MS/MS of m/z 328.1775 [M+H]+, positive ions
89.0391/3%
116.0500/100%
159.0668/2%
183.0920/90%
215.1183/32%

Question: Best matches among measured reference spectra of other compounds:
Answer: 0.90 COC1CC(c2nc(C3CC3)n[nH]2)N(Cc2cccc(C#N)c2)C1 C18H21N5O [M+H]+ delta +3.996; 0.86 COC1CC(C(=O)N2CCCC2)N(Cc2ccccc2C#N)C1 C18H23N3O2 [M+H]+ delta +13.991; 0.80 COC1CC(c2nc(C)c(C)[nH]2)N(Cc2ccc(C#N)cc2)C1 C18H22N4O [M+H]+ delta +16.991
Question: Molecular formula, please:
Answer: C17H21N5O2
Question: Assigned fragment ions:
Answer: 215.1183 C13H15N2O+, 183.0920 C12H11N2+, 116.0500 C8H6N+, 89.0391 C7H5+
Question: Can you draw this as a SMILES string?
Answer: CCn1c(C2CC(OC)CN2Cc2cccc(C#N)c2)n[nH]c1=O
Question: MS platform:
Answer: Bruker timsTOF Pro 2
Question: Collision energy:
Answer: 40 eV
Question: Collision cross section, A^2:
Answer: 181.7
